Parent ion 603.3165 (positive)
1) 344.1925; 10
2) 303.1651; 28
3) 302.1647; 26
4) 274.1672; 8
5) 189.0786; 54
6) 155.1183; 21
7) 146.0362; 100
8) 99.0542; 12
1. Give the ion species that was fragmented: [2M+H]+
2. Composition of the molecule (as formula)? C15H19N5O2
3. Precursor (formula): C30H39N10O4+
4. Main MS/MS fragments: 274.1672 C14H20N5O+, 189.0786 C9H9N4O+, 155.1183 C8H15N2O+, 146.0362 C7H4N3O+, 99.0542 C4H7N2O+
5. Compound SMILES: CC(C)CC1C(=O)NCCN1C(=O)c1cnc2cccnn12
6. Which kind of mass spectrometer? Bruker timsTOF Pro 2
7. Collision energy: 60 eV
8. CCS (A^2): 239.2
